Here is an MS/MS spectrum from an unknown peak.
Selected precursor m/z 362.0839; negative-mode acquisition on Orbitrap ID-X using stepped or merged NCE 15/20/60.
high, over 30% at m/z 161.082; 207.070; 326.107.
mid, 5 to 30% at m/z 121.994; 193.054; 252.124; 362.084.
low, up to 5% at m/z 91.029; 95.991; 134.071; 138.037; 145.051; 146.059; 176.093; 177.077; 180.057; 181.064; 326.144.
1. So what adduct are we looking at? [M+Cl]-
2. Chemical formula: C16H17N5OS
3. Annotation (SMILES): CC(C)c1nnc2ccc(SCC(=O)Nc3ccccc3)nn12
